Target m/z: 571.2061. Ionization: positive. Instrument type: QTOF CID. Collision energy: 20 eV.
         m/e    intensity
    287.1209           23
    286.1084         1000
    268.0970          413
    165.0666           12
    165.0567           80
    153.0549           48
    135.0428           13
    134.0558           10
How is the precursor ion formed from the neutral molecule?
[2M+H]+
What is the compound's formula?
C16H15NO4
MS2 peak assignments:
286.1084 C16H16NO4+, 268.0970 C16H14NO3+, 153.0549 C8H9O3+
Write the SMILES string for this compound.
COc1ccc(CNC(=O)c2ccccc2)cc1C(=O)O
